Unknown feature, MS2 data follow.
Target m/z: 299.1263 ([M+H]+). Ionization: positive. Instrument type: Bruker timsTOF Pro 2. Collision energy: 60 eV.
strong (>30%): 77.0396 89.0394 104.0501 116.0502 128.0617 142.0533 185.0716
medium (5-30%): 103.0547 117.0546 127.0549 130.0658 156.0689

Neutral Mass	298.1178
Precursor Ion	C14H15N6O2+
Fragments	185.0716 C11H9N2O+; 156.0689 C10H8N2+; 142.0533 C9H6N2+; 77.0396 C6H5+
Diagnostic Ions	77.0396 = phenyl
Formula	C14H14N6O2
Rdbe	11
Groups	amide, methoxy, benzene ring, pyrazole
Smiles	n1(-c2ccccc2)cc(C(=O)Nc2n[nH]c(OC)n2)c(C)n1
